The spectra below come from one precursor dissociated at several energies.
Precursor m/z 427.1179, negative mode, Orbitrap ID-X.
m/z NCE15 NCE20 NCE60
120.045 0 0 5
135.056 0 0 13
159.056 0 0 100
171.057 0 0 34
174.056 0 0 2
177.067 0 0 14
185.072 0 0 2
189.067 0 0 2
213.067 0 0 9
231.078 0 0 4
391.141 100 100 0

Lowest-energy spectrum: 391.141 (C21H19N4O4-) on top. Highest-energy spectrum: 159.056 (C9H7N2O-) on top.
Question: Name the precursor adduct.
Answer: [M+Cl]-
Question: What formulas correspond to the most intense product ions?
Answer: 391.141 C21H19N4O4-, 177.067 C9H9N2O2-, 171.057 C10H7N2O-, 159.056 C9H7N2O-, 135.056 C7H7N2O-
Question: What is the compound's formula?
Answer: C21H20N4O4
Question: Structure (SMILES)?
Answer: CN1C(=O)COc2cc(NC(=O)CCCc3nc(=O)c4ccccc4[nH]3)ccc21
